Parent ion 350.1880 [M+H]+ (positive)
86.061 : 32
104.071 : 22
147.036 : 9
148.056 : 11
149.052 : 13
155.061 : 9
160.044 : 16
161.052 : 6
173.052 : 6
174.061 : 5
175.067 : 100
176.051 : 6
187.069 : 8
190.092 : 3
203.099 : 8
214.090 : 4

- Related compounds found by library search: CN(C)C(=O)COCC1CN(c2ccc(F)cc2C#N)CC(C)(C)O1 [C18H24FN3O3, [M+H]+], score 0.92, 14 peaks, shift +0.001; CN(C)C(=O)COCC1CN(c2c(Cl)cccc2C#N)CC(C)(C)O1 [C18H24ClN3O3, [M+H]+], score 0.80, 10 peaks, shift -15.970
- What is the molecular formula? C18H24FN3O3
- IHD? 8
- Enter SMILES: CN(C)C(=O)COCC1CN(c2cccc(F)c2C#N)CC(C)(C)O1
- Instrument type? Bruker timsTOF Pro 2
- CE: 40 eV
- Collision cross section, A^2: 178.4
